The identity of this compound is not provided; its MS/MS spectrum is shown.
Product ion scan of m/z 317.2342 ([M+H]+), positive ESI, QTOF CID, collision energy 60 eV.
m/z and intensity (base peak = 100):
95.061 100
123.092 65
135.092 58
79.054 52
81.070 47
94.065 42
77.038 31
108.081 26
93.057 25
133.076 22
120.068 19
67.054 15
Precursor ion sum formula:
C18H29N4O+
Which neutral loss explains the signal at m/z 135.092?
C10H18N2O
Which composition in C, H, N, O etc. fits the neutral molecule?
C18H28N4O
Count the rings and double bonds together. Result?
7
What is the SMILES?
Cn1cc(C2CCN(C(=O)NCC3(C4CCC4)CCC3)C2)cn1
